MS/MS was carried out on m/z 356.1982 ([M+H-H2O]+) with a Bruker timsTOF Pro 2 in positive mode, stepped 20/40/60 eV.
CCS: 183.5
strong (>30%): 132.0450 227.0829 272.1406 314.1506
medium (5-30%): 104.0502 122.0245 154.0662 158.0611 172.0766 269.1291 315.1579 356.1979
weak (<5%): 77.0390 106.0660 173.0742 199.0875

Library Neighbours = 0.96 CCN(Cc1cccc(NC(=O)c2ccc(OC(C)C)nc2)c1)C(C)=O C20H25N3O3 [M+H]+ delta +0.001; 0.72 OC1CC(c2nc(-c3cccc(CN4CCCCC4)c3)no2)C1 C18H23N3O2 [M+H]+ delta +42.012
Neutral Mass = 373.2002
Formula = C20H27N3O4
Precursor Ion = C20H26N3O3+
Rdbe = 9
Smiles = O=C(CN1CCCCCC1=O)Nc1cccc(OCC(=O)N2CCCC2)c1
